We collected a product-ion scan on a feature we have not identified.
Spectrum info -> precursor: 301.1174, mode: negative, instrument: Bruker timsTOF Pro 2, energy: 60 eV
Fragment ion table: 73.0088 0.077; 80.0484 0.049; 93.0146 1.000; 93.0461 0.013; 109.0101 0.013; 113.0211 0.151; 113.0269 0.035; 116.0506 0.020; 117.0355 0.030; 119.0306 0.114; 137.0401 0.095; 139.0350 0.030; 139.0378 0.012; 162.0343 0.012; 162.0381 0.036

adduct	[M-H]-
formula	C14H17F3N2O2
smiles	CC(NC(=O)N1CC(F)CC1CO)c1ccc(F)cc1F
